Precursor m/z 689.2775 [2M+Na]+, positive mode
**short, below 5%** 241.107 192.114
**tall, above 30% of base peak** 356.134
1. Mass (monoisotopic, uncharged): 333.1437
2. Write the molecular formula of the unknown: C15H19N5O4
3. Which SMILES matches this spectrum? c1cn(C)c(=O)c(N2CCCC(NC(=O)c3cc(OC)no3)C2)n1
4. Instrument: Bruker timsTOF Pro 2
5. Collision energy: 60 eV
6. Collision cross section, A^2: 258.1
